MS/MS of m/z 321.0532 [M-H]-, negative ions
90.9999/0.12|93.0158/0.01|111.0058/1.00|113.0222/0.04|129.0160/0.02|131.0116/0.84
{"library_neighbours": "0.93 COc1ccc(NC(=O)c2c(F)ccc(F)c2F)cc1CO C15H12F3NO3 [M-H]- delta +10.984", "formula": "C12H13F3N2O3S", "fragments": "131.0116 C6H2F3-", "groups": "lactam; sulfonamide; benzene ring; aryl fluoride", "smiles": "CC1(C)CNC(=O)C1NS(=O)(=O)c1ccc(F)c(F)c1F", "instrument": "Bruker timsTOF Pro 2", "collision_energy": "60 eV", "ccs": "163.8"}
